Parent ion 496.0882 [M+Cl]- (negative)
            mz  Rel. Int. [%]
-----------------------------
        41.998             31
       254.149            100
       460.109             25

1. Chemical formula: C19H25ClFN3O5S
2. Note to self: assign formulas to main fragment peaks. 41.998 CNO-
3. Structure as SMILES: CCC(C)C(NC(=O)OC(C)(C)C)c1nnc(S(=O)(=O)Cc2c(F)cccc2Cl)o1
4. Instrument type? Orbitrap ID-X
5. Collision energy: merged NCE 15/20/60
